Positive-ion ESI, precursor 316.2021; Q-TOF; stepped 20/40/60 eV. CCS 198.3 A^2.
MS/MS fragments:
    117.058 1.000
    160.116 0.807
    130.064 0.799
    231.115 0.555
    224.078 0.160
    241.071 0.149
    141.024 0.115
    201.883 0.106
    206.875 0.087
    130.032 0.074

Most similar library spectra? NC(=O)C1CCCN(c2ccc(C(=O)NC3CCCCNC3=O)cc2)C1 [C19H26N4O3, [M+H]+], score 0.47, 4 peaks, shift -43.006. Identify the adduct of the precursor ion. [M+H]+. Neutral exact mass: 315.1947. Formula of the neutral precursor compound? C18H25N3O2. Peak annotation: 130.064 C9H8N+; 117.058 C8H7N+. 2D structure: O=C(C1CC(=O)N(CC(C)C)C1)N1CCC(c2ccccn2)C1.
